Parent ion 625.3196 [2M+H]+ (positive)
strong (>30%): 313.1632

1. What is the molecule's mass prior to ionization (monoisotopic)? 312.1562
2. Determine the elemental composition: C15H19F3N4
3. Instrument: Bruker timsTOF Pro 2
4. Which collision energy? 20 eV
5. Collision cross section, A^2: 235.7
